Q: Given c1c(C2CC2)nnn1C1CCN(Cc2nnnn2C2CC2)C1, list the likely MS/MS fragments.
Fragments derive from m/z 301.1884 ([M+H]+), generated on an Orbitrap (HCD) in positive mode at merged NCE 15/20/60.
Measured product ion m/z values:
MID (5–30 %): m/z 84.081 [C5H10N+] 191.130 [C10H15N4+] 135.092 [C8H11N2+] 301.190 164.119 [C9H14N3+] 42.034 [C2H4N+]
HIGH (> 30 %): m/z 163.123 82.065 [C5H8N+]
